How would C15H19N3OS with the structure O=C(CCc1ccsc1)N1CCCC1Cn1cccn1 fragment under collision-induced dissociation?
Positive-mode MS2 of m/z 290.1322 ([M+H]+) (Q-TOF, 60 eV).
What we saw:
Major: 97.0110 [C5H5S+]
Moderate: 84.0808 [C5H10N+]; 111.0267 [C6H7S+]
Minor: 82.0652 [C5H8N+]
